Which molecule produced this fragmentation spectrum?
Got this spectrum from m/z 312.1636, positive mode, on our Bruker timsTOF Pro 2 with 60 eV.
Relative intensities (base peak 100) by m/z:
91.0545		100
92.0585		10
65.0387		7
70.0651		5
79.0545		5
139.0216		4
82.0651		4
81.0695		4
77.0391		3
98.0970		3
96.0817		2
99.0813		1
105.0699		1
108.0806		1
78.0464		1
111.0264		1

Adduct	[M+H]+
Neutral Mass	311.1555
Precursor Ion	C16H26NO3S+
Fragments	139.0216 C7H7OS+; 91.0545 C7H7+; 79.0545 C6H7+; 70.0651 C4H8N+; 65.0387 C5H5+
Diagnostic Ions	77.0391 = phenyl
Formula	C16H25NO3S
Rdbe	5
Groups	secondary amine; benzene ring
Smiles	Cc1ccc(S(=O)(=O)CC(C)NCC2(C)CCCO2)cc1
Name	[1-(4-methylbenzenesulfonyl)propan-2-yl][(2-methyloxolan-2-yl)methyl]amine
